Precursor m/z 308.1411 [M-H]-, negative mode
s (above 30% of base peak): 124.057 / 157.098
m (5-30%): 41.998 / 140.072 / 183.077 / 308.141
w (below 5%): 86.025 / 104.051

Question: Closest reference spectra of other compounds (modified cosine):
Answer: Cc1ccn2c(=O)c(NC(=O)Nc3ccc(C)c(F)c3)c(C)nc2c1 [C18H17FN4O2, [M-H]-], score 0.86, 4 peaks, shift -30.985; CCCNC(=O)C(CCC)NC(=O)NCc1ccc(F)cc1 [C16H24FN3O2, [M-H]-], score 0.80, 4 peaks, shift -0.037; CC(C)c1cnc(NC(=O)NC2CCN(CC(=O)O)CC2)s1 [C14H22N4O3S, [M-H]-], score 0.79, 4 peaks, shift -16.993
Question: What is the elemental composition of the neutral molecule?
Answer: C15H20FN3O3
Question: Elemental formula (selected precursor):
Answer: C15H19FN3O3-
Question: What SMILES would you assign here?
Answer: c1c(F)cc(C)cc1NC(=O)NC1CCN(CC(=O)O)CC1
Question: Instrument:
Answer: Orbitrap ID-X, MSn scans merged into one pseudo-MS2
Question: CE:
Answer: merged NCE 20/30/40/60
